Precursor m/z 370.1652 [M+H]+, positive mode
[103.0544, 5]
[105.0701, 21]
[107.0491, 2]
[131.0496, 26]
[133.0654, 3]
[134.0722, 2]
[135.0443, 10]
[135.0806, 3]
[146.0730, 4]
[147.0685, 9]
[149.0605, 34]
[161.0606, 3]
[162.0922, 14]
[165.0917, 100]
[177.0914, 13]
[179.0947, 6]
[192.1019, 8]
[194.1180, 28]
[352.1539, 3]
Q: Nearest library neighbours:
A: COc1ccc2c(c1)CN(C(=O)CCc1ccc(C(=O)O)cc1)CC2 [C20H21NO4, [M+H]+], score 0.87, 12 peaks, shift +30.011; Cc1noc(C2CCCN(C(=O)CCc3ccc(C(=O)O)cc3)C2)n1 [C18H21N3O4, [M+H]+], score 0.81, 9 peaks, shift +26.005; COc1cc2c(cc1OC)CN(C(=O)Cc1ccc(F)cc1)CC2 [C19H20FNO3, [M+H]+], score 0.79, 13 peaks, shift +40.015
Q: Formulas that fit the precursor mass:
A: C21H23NO5 (+0.8 ppm), C9H23F4N7O2S (+2.5 ppm), C14H21ClFN9 (-3.6 ppm), C14H28NO8P (+7.2 ppm); 66 CHNOPSFCl formulas within 10 ppm
Q: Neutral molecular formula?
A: C21H23NO5
Q: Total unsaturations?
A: 11
Q: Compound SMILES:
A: COc1cc2c(cc1OC)CN(C(=O)CCc1ccc(C(=O)O)cc1)CC2
Q: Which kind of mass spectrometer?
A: Bruker timsTOF Pro 2
Q: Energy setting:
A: 40 eV
Q: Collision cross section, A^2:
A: 186.1
